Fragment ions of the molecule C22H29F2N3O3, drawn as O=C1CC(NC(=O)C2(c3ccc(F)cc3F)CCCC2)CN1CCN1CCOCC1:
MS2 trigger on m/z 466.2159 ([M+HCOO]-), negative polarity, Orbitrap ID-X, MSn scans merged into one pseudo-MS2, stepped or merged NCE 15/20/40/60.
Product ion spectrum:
strong [above 30% of base peak]: 204.083 [C12H11FNO-]
medium [5-30%]: 150.036 [C8H5FNO-] 149.028 [C8H4FNO-] 175.044 [C10H6FNO-]
weak [below 5%]: 186.072 [C12H9FN-] 44.998 162.036 [C9H5FNO-]
